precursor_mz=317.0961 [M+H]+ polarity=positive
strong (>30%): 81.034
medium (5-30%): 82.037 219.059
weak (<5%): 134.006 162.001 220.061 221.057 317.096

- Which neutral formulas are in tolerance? C11H19F2O6P (+0.3 ppm), C16H16N2O3S (+2.1 ppm), C17H9FN6 (+4.9 ppm), C10H18F2N2O5S (-5.1 ppm), C13H18Cl2N4O (+9.7 ppm); 64 CHNOPSFCl formulas within 10 ppm
- Predicted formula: C16H16N2O3S
- Compound: 3-[(furan-2-yl)methyl]-2-[(3-hydroxypropyl)sulfanyl]-3,4-dihydroquinazolin-4-one
- Resolved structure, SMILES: O=c1c2ccccc2nc(SCCCO)n1Cc1ccco1
- MS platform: Bruker timsTOF Pro 2
- Energy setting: stepped 20/40/60 eV
- CCS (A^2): 167.7
